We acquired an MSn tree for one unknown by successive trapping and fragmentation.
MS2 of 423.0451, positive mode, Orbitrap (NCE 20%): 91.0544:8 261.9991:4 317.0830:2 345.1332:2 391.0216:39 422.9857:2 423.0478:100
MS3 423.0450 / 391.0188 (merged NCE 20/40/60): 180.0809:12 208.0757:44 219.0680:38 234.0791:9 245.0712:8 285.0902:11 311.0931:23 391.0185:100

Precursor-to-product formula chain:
C20H16BrN4O2+, minus CH4O gives C19H12BrN4O+
Question: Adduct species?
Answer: [M+H]+
Question: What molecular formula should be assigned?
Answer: C20H15BrN4O2
Question: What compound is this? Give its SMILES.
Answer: n1c(-c2ccccc2)c(Nc2ccccc2C(=O)OC)n2cc(Br)ncc12
Question: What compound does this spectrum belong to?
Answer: METHYL 2-({6-BROMO-2-PHENYLIMIDAZO[1,2-A]PYRAZIN-3-YL}AMINO)BENZOATE
